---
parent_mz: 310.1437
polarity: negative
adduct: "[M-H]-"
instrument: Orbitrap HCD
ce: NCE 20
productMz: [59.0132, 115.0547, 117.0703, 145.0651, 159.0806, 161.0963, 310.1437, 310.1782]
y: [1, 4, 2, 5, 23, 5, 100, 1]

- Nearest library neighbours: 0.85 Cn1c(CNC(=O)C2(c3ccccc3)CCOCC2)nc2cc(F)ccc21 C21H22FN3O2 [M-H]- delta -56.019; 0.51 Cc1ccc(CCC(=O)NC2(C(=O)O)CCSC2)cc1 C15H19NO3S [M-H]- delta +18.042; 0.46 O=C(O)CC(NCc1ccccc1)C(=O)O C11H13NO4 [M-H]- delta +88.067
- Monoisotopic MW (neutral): 311.1521
- Candidate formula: C19H21NO3
- Precursor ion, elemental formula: C19H20NO3-
- Calc. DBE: 10
- Which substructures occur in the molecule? amide, methoxy, benzene ring
- SMILES: COc1cccc(NC(=O)C2(c3ccccc3)CCOCC2)c1
- Best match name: N-(3-methoxyphenyl)-4-phenyloxane-4-carboxamide
